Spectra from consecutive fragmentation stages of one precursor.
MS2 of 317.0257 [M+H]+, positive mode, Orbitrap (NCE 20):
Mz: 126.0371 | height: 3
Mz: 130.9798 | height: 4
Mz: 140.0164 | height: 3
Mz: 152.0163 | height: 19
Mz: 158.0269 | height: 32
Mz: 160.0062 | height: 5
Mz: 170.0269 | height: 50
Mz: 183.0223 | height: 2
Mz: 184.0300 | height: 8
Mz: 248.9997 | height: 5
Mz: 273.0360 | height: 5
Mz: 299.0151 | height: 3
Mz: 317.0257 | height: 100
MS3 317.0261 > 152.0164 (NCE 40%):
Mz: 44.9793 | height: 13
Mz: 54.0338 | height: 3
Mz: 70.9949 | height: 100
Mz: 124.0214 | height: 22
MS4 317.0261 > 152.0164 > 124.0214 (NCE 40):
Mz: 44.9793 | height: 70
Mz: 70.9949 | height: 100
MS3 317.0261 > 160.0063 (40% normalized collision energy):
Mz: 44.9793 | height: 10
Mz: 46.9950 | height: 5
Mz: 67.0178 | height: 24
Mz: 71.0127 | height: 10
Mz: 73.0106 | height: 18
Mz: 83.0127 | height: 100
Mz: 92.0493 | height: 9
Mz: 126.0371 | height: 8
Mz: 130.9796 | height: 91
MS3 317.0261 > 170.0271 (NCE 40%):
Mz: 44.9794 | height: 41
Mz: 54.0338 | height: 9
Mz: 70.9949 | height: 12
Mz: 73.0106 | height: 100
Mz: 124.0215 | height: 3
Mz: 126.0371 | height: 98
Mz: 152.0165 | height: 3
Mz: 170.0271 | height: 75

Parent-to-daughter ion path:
C11H13N2O5S2+ -(C4H7NO4S)-> C7H6NOS+ -(CO)-> C6H6NS+
C11H13N2O5S2+ -(C6H7NO2S)-> C5H6NO3S+
C11H13N2O5S2+ -(C4H5NO3S)-> C7H8NO2S+
Molecular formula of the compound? C11H12N2O5S2
Top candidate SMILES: Cc1nc(CCNS(=O)(=O)c2ccoc2)sc1C(=O)O
Exam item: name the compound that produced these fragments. 2-[2-(furan-3-sulfonamido)ethyl]-4-methyl-1,3-thiazole-5-carboxylic acid
